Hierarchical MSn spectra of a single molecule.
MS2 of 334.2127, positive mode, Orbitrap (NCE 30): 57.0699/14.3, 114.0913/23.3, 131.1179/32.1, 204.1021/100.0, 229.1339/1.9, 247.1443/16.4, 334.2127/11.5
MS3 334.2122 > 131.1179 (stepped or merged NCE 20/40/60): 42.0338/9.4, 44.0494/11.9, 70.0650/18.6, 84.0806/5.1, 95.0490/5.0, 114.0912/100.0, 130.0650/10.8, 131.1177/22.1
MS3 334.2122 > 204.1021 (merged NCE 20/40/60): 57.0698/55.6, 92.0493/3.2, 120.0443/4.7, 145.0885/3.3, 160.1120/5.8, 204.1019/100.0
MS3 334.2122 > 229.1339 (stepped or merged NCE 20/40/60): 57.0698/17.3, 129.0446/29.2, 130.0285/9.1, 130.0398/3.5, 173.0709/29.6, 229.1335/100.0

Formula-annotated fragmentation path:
C18H28N3O3+ -(C12H13NO2)-> C6H15N2O+
C18H28N3O3+ -(C6H14N2O)-> C12H14NO2+
C18H28N3O3+ -(C4H11NO2)-> C14H17N2O+
Determine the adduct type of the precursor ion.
[M+H]+
Chemical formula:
C18H27N3O3
Structure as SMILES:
CC(C)(C)C(=O)Nc1ccccc1C(=O)NCCN1CCOCC1
Assigned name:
2-[(2,2-dimethylpropanoyl)amino]-N-[2-(4-morpholinyl)ethyl]benzamide
